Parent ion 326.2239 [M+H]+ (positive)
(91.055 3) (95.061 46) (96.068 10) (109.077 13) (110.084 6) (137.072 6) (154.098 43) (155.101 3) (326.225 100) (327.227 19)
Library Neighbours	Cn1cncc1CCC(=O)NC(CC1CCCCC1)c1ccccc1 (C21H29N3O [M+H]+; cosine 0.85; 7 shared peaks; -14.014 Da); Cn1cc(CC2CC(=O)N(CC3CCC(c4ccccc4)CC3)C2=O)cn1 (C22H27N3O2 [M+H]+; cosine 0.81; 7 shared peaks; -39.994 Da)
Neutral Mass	325.2154
Formula	C20H27N3O
Fragments	154.098 C7H12N3O+, 109.077 C6H9N2+, 95.061 C5H7N2+
Smiles	Cn1cncc1CCC(=O)NC1(Cc2ccccc2)CCCCC1
Name	N-(1-benzylcyclohexyl)-3-(1-methyl-1H-imidazol-5-yl)propanamide
Instrument	Bruker timsTOF Pro 2
Collision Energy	20/40/60 eV combined
Ccs	182.8
